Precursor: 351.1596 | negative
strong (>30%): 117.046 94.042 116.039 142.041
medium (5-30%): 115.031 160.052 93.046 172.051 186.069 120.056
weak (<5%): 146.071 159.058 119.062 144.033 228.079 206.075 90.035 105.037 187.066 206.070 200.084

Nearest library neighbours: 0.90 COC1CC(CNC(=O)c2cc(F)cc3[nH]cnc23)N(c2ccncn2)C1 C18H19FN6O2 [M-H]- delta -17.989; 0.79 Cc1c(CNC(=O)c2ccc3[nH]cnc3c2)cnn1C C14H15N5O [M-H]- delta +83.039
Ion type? [M-H]-
Monoisotopic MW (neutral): 352.1648
Formula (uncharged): C18H20N6O2
Q: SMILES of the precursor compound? c12cccc(C(=O)NCC3CC(OC)CN3c3ccncn3)c1nc[nH]2
Instrument: Bruker timsTOF Pro 2
Collision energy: 60 eV
Collision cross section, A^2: 186.8
